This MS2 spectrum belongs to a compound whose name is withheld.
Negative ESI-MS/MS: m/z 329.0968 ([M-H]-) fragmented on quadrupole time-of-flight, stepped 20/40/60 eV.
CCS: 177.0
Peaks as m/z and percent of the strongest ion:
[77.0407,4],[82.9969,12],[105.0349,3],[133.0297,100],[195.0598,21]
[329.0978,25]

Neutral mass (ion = [M-H]-): 329.0968 + 1.0073 = 330.1041 Da.
Taking C17H18N2O3S from the 73 candidates at 10 ppm (+0.8 ppm error, RDBE 10).
Subformula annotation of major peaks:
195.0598 C9H11N2OS-, loss of C8H6O2
133.0297 C8H5O2-, loss of C9H12N2OS
82.9969 C4H3S-, loss of C13H14N2O3
77.0407 C6H5-, loss of C11H12N2O3S
Bond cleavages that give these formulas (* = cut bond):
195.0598 *N1CCN(C(=O)c2ccsc2)CC1
133.0297 *C(=O)Cc1ccccc1O
82.9969 *c1ccsc1
77.0407 *c1ccccc1*
Annotation: O=C(Cc1ccccc1O)N1CCN(C(=O)c2ccsc2)CC1, C17H18N2O3S
